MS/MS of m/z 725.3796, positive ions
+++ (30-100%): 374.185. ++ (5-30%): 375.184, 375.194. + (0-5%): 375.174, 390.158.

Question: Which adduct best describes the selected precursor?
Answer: [2M+Na]+
Question: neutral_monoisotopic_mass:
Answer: 351.1947
Question: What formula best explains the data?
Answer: C21H25N3O2
Question: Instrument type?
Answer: Bruker timsTOF Pro 2
Question: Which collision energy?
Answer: 40 eV
Question: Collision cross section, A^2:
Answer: 251.1
